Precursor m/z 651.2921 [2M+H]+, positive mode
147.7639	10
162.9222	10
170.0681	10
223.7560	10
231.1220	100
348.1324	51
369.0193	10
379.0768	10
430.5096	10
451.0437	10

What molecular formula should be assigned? C18H19N3O3. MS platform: Bruker timsTOF Pro 2. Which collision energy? 40 eV. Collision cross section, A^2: 236.7.
